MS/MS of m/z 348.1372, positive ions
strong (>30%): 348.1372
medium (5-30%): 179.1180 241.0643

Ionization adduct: [M+H]+. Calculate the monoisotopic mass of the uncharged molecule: 347.1304. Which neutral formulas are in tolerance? C12H22ClN7OS (+1.2 ppm), C17H21N3O3S (-1.3 ppm), C14H19F2N3O5 (+1.9 ppm), C10H18FN9O2S (+3.2 ppm); 35 CHNOPSFCl formulas within 5 ppm. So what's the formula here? C17H21N3O3S. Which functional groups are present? lactam; aniline nitrogen; sulfonamide; benzene ring. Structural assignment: CCN1CCCn2cc(S(=O)(=O)Nc3cccc(C)c3)cc2C1=O. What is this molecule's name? 2-ETHYL-N-(3-METHYLPHENYL)-1-OXO-1H,2H,3H,4H,5H-PYRROLO[1,2-A][1,4]DIAZEPINE-8-SULFONAMIDE. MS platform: Orbitrap ID-X. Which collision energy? NCE 15%.
